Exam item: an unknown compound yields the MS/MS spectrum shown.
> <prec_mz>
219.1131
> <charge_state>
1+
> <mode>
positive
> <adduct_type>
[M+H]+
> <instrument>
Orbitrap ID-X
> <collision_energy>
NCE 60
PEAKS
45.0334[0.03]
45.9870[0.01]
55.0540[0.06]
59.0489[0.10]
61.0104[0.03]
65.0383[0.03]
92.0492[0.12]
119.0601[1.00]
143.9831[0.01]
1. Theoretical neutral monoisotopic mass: 218.1055
2. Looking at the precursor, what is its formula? C12H15N2O2+
3. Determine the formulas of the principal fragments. 119.0601 C7H7N2+, 59.0489 C3H7O+, 55.0540 C4H7+
4. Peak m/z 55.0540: C4H7+
5. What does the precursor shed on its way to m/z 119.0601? C5H8O2
6. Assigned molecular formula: C12H14N2O2
7. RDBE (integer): 7
8. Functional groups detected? carboxylic acid, benzene ring, imidazole
9. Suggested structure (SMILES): CC(C)C(C(=O)O)n1cnc2ccccc21
